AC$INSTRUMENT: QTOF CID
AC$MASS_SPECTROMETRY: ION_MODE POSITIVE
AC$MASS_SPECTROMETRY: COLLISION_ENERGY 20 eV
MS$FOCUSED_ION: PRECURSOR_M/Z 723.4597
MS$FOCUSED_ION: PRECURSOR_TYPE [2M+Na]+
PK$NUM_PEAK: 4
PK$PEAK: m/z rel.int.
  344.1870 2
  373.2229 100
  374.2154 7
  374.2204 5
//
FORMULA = C16H27FN8
FRAGMENTS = 373.2229 C16H27FN8Na+
